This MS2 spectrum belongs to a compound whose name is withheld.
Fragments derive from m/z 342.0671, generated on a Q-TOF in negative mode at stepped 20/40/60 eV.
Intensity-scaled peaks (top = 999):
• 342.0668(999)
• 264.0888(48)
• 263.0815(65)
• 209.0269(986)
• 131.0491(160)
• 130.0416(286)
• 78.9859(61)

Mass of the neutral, [M-H]- basis: 342.0671 + 1.0073 = 343.0744 Da
Only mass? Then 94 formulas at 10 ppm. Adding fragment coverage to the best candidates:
C15H13N5O3S +1.4 ppm, 100%
C11H17F3N3O2PS +3.7 ppm, 100%
C14H18ClN3O3S -4.0 ppm, 100%
Rather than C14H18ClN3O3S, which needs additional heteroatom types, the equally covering C15H13N5O3S is selected (+1.4 ppm, RDBE 12).
Observed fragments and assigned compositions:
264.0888 C14H10N5O-, loss of CH2O2S
263.0815 C14H9N5O-, loss of CH3O2S
130.0416 C7H4N3-, loss of C8H8N2O3S
78.9859 CH3O2S-, loss of C14H9N5O
Substructure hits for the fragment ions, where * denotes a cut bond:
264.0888 *Nc1ccc(-c2noc(-c3cc(C#N)cn3C)n2)cc1
263.0815 *Nc1ccc(-c2noc(-c3cc(C#N)cn3C)n2)cc1
78.9859 *S(C)(=O)=O
The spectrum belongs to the C15H13N5O3S compound Cn1cc(C#N)cc1-c1nc(-c2ccc(NS(C)(=O)=O)cc2)no1.
